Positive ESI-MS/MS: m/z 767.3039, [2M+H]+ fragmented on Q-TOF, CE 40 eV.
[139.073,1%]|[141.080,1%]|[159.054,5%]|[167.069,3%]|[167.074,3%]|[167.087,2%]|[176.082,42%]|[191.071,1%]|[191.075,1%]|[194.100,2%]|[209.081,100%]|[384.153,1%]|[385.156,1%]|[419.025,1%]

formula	C20H21N3O5
rdbe	12
name	3-(3,4-dimethoxyphenyl)-3-[2-(1H-indazol-3-yl)acetamido]propanoic acid
smiles	COc1ccc(C(CC(=O)O)NC(=O)Cc2n[nH]c3ccccc23)cc1OC
